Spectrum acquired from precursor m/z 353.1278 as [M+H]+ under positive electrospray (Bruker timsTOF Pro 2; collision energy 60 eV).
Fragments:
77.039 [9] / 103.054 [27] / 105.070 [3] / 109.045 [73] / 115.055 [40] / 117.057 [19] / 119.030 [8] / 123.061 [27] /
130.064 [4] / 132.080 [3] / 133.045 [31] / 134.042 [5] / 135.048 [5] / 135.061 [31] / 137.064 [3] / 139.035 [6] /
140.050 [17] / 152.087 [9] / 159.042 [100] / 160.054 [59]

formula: C18H16F4N2O
smiles: O=C(NCc1cccc(C(F)(F)F)c1)N1CCc2c(F)cccc2C1
